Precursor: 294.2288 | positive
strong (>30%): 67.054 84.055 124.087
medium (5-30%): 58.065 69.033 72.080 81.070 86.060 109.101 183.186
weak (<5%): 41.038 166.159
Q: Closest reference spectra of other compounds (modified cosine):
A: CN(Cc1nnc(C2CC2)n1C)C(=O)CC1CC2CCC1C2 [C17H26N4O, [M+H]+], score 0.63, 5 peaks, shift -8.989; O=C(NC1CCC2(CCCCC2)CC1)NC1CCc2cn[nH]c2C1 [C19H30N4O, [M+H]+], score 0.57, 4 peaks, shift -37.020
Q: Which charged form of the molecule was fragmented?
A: [M+H]+
Q: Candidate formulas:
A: C15H27N5O (-0.1 ppm), C12H28FN5O2 (-4.0 ppm), C14H31NO5 (+4.4 ppm)
Q: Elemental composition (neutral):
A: C15H27N5O
Q: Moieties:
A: amide; primary amine; pyrazole
Q: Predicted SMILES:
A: CC(C)(C(=O)NCC1CCC(CN)CC1)n1ccc(N)n1
Q: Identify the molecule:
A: 2-(3-amino-1H-pyrazol-1-yl)-2-methyl-N-{[(1r,4r)-4-(aminomethyl)cyclohexyl]methyl}propanamide
Q: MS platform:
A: Orbitrap ID-X
Q: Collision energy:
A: 60% (normalized)
